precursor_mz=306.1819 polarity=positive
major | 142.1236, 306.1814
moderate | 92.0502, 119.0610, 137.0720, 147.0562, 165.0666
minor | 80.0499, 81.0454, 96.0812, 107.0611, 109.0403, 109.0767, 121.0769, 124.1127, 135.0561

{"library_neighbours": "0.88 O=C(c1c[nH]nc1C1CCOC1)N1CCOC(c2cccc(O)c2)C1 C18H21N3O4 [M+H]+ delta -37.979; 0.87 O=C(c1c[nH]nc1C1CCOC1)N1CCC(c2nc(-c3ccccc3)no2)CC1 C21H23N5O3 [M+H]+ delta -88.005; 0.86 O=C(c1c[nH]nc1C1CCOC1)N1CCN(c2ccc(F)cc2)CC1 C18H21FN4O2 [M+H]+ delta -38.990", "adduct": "[M+H]+", "neutral_mass": "305.1739", "candidate_formulas": "C16H23N3O3 (+2.2 ppm), C15H28ClNO3 (-3.8 ppm), C10H24N7O2P (+5.6 ppm), C14H20FN7 (-5.9 ppm), C13H27N3O3S (-8.8 ppm); 15 CHNOPSFCl formulas within 10 ppm", "formula": "C16H23N3O3", "fragments": "165.0666 C8H9N2O2+; 142.1236 C8H16NO+; 119.0610 C7H7N2+", "smiles": "C1CCOC2CCN(C(=O)c3c[nH]nc3C3CCOC3)CC12", "instrument": "Bruker timsTOF Pro 2", "collision_energy": "20/40/60 eV combined"}
